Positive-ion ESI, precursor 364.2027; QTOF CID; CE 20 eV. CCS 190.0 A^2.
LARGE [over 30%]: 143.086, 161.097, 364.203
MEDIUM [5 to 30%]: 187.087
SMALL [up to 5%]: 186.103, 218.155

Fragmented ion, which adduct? [M+H]+
From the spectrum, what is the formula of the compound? C22H25N3O2
Substructure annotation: amide, benzene ring
2D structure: CC(C)Cc1ccccc1C(=O)NC(C)Cn1ncc2ccccc2c1=O
